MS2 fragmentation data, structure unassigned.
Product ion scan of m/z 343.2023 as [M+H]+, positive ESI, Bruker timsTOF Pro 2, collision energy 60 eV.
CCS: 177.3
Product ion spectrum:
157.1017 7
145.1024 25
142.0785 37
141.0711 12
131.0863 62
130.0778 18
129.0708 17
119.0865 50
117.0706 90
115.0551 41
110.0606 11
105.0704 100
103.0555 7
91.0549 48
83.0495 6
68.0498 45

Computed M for [M+H]+: 343.2023 - 1.0073 = 342.1950
Neutral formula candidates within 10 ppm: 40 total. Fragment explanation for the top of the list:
C13H26N8OS 0.0 ppm, 98%
C20H26N2O3 +2.0 ppm, 100%
C14H27N6O2P +5.0 ppm, 98%
C13H23FN8O2 +6.5 ppm, 98%
C16H22N8O +9.8 ppm, 100%
Coverage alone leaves C20H26N2O3 and C16H22N8O tied. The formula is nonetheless C20H26N2O3 (+2.0 ppm, RDBE 9).
Can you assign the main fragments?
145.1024 C11H13+, loss of C9H14N2O3
142.0785 C11H10+, loss of C9H17N2O3
131.0863 C10H11+, loss of C10H16N2O3
119.0865 C9H11+, loss of C11H16N2O3
117.0706 C9H9+, loss of C11H18N2O3
115.0551 C9H7+, loss of C11H20N2O3
105.0704 C8H9+, loss of C12H18N2O3
91.0549 C7H7+, loss of C13H20N2O3
68.0498 C4H6N+, loss of C16H21NO3
Solution: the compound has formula C20H26N2O3 and SMILES Cc1ccccc1C1(C(=O)N(C)Cc2c(C)noc2C)CCOCC1.
